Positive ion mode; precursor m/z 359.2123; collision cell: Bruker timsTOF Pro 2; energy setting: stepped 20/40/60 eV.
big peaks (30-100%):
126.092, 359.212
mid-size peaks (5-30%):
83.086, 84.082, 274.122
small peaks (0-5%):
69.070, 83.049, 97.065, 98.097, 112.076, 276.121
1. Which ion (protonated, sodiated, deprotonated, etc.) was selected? [M+H]+
2. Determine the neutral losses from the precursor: C5H11N (piperidine) to 274.122
3. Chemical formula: C16H30N4O3S
4. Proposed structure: C1CN(C(=O)N2CCC(C)CC2)CCN1S(=O)(=O)N1CCCCC1
